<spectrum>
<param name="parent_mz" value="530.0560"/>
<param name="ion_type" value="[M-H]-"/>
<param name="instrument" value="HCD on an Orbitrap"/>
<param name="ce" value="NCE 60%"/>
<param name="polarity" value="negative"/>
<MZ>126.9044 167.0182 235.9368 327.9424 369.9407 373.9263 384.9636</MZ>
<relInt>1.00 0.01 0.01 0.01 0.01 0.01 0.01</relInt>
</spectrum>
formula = C21H21F3IN3O2
name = Cobimetinib
smiles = O=C(c1ccc(F)c(F)c1Nc1ccc(I)cc1F)N1CC(O)(C2CCCCN2)C1
